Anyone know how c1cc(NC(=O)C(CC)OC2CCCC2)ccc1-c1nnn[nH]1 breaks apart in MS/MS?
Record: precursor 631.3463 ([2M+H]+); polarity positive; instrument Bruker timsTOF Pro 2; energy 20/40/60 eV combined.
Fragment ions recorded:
S (over 30%): 220.1082 248.1128
M (5 to 30%): 173.0826 174.1011 273.1588
